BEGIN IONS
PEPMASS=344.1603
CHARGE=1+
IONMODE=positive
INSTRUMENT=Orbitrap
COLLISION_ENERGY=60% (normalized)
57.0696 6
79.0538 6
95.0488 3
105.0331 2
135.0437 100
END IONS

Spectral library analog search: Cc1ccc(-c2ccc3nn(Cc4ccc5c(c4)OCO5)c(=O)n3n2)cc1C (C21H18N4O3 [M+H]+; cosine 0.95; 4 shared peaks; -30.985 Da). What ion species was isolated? [M+H]+. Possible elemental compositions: C18H21N3O4 (-0.5 ppm), C13H24F3N3O2S (-3.2 ppm), C15H22FN3O5 (-3.9 ppm); 25 CHNOPSFCl formulas within 5 ppm. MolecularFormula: C18H21N3O4. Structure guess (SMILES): CC(C)(C)c1noc(C2CC(=O)N(Cc3ccc4c(c3)OCO4)C2)n1.
